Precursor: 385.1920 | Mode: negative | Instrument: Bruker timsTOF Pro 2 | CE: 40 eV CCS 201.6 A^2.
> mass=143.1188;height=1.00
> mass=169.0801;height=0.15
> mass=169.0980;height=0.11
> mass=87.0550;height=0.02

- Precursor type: [M+HCOO]-
- Molecular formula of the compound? C16H28N4O2S
- Give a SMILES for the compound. CC(NC(=O)NCc1csc(C(C)(C)C)n1)C(=O)NC(C)(C)C
